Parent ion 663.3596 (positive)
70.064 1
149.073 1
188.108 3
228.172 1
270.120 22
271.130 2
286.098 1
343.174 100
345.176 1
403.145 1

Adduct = [2M+Na]+
Formula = C16H24N4O3
Groups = amide, alcohol, piperidine, pyrazole
Smiles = C1(c2c(C(=O)N3CCCC(O)(CC(=O)NC)C3)cnn2C)CC1
Name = 2-[1-(5-cyclopropyl-1-methyl-1H-pyrazole-4-carbonyl)-3-hydroxypiperidin-3-yl]-N-methylacetamide
Instrument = Bruker timsTOF Pro 2
Collision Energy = 60 eV
Ccs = 250.4
